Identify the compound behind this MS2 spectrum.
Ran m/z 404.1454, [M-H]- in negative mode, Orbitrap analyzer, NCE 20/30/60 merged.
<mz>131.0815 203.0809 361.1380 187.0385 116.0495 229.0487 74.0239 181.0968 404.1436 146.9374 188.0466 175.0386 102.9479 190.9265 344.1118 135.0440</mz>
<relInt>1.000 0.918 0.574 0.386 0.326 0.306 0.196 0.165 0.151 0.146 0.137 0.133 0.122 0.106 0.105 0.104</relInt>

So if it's [M-H]-, the molecule itself is 404.1454 + 1.0073 = 405.1527 Da.
67 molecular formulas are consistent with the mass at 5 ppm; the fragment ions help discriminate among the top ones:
C12H20FN9O6 +1.5 ppm, 78%
C17H25F2N3O4S -1.7 ppm, 86%
C19H23N3O7 -2.3 ppm, 92%
C19H23N3O7 explains the most fragment signal, so it is taken as the formula (-2.3 ppm, 10 rings plus double bonds).
Taking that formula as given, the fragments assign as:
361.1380 C18H21N2O6-, loss of isocyanic acid (CHNO)
344.1118 C18H18NO6-, loss of CH4N2O
229.0487 C13H9O4-, loss of C6H13N3O3
181.0968 C9H13N2O2-, loss of C10H9NO5
131.0815 C5H11N2O2-, loss of C14H11NO5
74.0239 C2H4NO2-, loss of C17H18N2O5; glycinate
Putative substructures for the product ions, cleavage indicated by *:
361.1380 *NCCCC(NC(=O)CCc1c(C)c2ccc(O)cc2oc1=O)C(=O)O
344.1118 *CCCC(NC(=O)CCc1c(C)c2ccc(O)cc2oc1=O)C(=O)O
229.0487 *C(=O)CCc1c(C)c2ccc(O)cc2oc1=O
131.0815 *NCCCC(N*)C(=O)O
Into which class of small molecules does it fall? Organic acids and derivatives > Carboxylic acids and derivatives
Hit: EiM07-28460, C19H23N3O7, Cc1c(CCC(=O)NC(CCCNC(N)=O)C(=O)O)c(=O)oc2cc(O)ccc12
